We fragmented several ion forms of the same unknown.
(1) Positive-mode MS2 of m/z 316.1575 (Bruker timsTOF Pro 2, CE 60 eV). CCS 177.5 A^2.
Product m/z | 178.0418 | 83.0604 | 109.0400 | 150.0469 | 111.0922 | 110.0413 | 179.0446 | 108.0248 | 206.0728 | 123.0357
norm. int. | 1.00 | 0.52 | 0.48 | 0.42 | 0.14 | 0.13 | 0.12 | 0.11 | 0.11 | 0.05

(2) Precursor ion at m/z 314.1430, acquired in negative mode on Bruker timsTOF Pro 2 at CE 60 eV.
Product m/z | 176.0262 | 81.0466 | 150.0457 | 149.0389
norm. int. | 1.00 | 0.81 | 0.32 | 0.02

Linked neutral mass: 315.1502 from 316.1575 as [M+H]+; 315.1503 from 314.1430 as [M-H]-
Formula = C16H18FN5O
Fragments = from the [M+H]+ precursor, 178.0418 C8H5FN3O+, 150.0469 C7H5FN3+, 111.0922 C6H11N2+, 109.0400 C5H5N2O+, 83.0604 C4H7N2+
Smiles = CCn1nc(C)cc1C(=O)Nc1nc2ccc(F)cc2n1CC
